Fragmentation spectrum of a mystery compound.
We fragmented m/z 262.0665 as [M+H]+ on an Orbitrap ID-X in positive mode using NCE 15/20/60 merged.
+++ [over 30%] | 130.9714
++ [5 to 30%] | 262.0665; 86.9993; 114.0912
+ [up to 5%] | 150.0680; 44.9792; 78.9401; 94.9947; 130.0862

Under [M+H]+, neutral M equals 262.0665 - 1.0073 = 261.0592 Da.
5 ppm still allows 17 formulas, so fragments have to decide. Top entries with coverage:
C11H16ClNO2S +0.8 ppm, 100%
C10H16NO3PS +1.4 ppm, 100%
C7H17FNO4PS -3.0 ppm, 20%
C9H12FN3O3S +3.4 ppm, 98%
While C11H16ClNO2S and C10H16NO3PS explain an equal share of the peaks, the assignment goes to C11H16ClNO2S (+0.8 ppm, RDBE 4).
Identify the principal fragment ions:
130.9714 C5H4ClS+, loss of C6H13NO2
114.0912 C6H12NO+, loss of C5H5ClOS
Candidate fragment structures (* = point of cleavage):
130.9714 *Cc1ccc(Cl)s1
114.0912 *C(=O)CCCN(*)CC
Confirmed: CCN(CCCC(=O)O)Cc1ccc(Cl)s1 (C11H16ClNO2S).
